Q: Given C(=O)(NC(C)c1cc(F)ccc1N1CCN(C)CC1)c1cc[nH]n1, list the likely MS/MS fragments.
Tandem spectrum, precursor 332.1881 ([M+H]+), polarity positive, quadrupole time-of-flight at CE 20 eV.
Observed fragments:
strong (>30%): 221.1453 [C13H18FN2+] 332.1886 [C17H23FN5O+]
medium (5-30%): 138.0666 [C6H8N3O+] 178.1031 [C11H13FN+] 195.1295 [C11H16FN2+]
weak (<5%): 95.0243 [C4H3N2O+]
CCS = 176.8
